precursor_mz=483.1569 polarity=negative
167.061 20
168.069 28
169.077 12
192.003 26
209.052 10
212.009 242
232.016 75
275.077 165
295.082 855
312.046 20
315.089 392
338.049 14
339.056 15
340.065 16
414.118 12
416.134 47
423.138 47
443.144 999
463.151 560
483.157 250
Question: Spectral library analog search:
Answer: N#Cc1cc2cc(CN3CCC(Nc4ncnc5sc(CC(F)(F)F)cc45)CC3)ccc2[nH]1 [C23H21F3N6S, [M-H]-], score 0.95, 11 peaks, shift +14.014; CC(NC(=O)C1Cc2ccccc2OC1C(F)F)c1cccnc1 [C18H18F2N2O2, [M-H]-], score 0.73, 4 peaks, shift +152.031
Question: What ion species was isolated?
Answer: [M-H]-
Question: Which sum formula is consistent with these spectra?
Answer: C24H23F3N6S
Question: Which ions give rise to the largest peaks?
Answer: 463.151 C24H21F2N6S-; 443.144 C24H20FN6S-; 416.134 C23H19FN5S-; 315.089 C13H14F3N4S-; 295.082 C13H13F2N4S-; 275.077 C13H12FN4S-; 232.016 C8H5F3N3S-; 212.009 C8H4F2N3S-
Question: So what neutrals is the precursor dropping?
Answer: FH (hydrogen fluoride) to 463.151
Question: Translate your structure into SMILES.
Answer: c12ncnc(NC3CCN(Cc4ccc5[nH]c(C#N)cc5c4C)CC3)c1cc(CC(F)(F)F)s2
Question: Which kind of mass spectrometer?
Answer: Orbitrap ID-X, MSn scans merged into one pseudo-MS2
Question: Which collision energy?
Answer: merged NCE 15/20/40/60
